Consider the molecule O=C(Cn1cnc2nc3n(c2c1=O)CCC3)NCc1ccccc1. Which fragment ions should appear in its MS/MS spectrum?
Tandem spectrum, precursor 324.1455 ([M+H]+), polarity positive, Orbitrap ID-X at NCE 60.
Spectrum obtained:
217.0721 5
190.0849 6
189.0772 8
177.0772 100
161.0822 14
150.0662 2
91.0542 14
